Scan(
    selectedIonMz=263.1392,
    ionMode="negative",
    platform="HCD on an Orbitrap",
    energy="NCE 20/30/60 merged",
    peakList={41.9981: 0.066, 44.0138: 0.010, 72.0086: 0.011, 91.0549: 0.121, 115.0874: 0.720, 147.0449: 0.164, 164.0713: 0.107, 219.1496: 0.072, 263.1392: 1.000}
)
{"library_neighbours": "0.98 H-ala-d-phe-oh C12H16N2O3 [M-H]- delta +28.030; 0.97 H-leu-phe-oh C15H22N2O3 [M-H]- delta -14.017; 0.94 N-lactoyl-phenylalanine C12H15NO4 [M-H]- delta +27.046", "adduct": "[M-H]-", "neutral_mass": "264.1474", "candidate_formulas": "C8H21N6O2P (+0.4 ppm), C7H17FN8O2 (+2.4 ppm), C14H20N2O3 (-3.5 ppm); 6 CHNOPSFCl formulas within 5 ppm", "formula": "C14H20N2O3", "diagnostic_ions": "41.9981 = cyanate", "class": "Amino acids, peptides, and analogues", "groups": "carboxylic acid; amide; primary amine; benzene ring", "name": "H-val-phe-oh", "smiles": "CC(C)C(N)C(=O)NC(Cc1ccccc1)C(=O)O"}
